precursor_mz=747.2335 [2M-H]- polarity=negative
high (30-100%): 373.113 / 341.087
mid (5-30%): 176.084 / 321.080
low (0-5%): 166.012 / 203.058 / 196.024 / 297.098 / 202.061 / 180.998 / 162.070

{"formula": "C15H17F3N4O4", "fragments": "166.012 C5H3F3NO2-", "name": "methyl 2-(2-{5,7-dimethyl-2-oxo-1H,2H-pyrazolo[1,5-a]pyrimidin-6-yl}acetamido)-4,4,4-trifluorobutanoate", "smiles": "COC(=O)C(CC(F)(F)F)NC(=O)Cc1c(C)nc2cc(=O)[nH]n2c1C", "instrument": "Bruker timsTOF Pro 2", "collision_energy": "20/40/60 eV combined", "ccs": "249.3"}
